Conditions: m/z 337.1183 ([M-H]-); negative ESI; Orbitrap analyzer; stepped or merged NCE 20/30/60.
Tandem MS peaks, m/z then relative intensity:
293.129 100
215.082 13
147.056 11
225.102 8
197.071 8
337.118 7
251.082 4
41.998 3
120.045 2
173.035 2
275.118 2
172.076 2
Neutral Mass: 338.1267
Precursor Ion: C19H17N2O4-
Neutral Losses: CO2 (carbon dioxide) to 293.129
Formula: C19H18N2O4
Rdbe: 12
Groups: carboxylic acid, amide, benzene ring
Smiles: Cc1ccc(NC(=O)c2ccccc2C(=O)O)cc1NC(=O)C1CC1
